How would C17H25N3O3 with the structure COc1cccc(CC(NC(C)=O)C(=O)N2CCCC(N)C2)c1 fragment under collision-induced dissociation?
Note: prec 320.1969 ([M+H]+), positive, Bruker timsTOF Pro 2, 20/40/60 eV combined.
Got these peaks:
Large (above 30% of base peak):
84.0810 [C5H10N+],101.1077 [C5H13N2+],150.0920 [C9H12NO+],320.1973 [C17H26N3O3+]
Medium (5-30%):
118.0655 [C8H8N+],133.0655 [C9H9O+],160.0767 [C10H10NO+],192.1029 [C11H14NO2+]
CCS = 178.1
